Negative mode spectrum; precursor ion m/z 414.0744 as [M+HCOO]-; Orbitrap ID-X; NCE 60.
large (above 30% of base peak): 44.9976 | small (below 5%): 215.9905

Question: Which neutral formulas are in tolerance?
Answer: C16H14F3N3O2S (+0.9 ppm), C17H17ClFNO5 (-4.7 ppm), C13H13ClF5N5 (-4.8 ppm); 69 CHNOPSFCl formulas within 5 ppm
Question: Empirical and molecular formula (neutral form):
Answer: C16H14F3N3O2S
Question: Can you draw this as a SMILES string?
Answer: c1coc(-c2cc(C(F)(F)F)c(C#N)c(SCC(=O)NCCC)n2)c1
